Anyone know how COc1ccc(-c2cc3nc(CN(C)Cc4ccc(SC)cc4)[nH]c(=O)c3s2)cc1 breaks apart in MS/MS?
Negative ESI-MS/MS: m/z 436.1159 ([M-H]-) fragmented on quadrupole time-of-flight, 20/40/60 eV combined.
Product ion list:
strong (>30%): 436.118 [C23H22N3O2S2-] 256.032
medium (5-30%): 271.055 228.037 [C12H8N2OS-]
weak (<5%): 270.048 150.037 [C8H8NS-] 255.024 [C13H7N2O2S-]
Collision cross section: 219.6
